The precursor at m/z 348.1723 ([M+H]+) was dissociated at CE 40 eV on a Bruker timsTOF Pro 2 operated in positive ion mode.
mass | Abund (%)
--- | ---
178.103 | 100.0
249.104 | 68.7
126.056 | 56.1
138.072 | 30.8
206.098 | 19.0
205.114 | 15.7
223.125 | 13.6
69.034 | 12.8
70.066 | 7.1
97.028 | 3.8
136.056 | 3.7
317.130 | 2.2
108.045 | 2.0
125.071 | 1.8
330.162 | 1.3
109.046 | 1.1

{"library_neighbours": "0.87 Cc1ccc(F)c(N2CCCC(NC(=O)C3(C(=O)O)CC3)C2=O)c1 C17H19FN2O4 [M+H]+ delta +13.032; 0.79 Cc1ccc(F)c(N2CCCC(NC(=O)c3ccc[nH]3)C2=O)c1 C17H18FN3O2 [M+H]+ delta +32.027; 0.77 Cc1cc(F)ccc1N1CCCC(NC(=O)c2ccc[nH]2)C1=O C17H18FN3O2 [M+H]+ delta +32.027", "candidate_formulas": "C12H28Cl2FN5O (-1.4 ppm), C18H22FN3O3 (+1.5 ppm), C16H24F3N3S (+2.1 ppm), C9H27FN7O2PS (-5.3 ppm); 51 CHNOPSFCl formulas within 10 ppm", "formula": "C18H22FN3O3", "groups": "amide; lactam; benzene ring; aryl fluoride", "smiles": "CNC(=O)C1(C(=O)NC2CCCN(c3ccc(F)cc3C)C2=O)CC1"}
